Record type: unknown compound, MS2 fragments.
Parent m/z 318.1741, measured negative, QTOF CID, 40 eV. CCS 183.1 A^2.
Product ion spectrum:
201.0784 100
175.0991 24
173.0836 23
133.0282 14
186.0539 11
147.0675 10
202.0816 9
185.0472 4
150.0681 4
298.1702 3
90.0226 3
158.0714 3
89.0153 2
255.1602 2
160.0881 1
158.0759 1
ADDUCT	[M-H]-
FORMULA	C16H22FN5O
SMILES	CC(C)c1nnc2ccc(NC(=O)N3CCCC(C)(F)C3)cn12
